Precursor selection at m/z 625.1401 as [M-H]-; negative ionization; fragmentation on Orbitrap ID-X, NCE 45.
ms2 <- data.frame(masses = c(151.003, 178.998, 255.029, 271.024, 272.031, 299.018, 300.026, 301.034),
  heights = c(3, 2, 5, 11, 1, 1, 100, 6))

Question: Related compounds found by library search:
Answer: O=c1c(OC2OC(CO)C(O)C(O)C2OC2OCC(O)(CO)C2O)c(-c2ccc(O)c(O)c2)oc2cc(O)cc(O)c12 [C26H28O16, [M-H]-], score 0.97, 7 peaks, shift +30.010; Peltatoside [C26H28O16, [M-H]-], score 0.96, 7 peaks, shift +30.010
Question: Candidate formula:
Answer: C27H30O17
Question: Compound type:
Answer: Flavonoids / Flavonoid glycosides
Question: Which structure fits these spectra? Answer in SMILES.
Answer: O(C1OC(CO)C(O)C(O)C1O)C1C(Oc2c(-c3ccc(O)c(O)c3)oc3cc(O)cc(O)c3c2=O)OC(CO)C(O)C1O
Question: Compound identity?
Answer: Baimaside
Question: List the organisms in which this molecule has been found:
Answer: Equisetum arvense, Warburgia stuhlmannii, Thevetia peruviana, Ranunculus peltatus and others
